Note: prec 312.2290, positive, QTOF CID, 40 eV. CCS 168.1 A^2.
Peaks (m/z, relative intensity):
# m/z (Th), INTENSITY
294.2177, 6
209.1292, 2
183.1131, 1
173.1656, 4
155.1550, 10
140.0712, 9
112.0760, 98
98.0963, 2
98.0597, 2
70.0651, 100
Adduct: [M+H]+
Formula: C16H29N3O3
Name: 1-{2-[4-(2-hydroxy-2-methylpropyl)-1,4-diazepane-1-carbonyl]pyrrolidin-1-yl}ethan-1-one
Smiles: C1CCN(CC(C)(C)O)CCN1C(=O)C1CCCN1C(C)=O
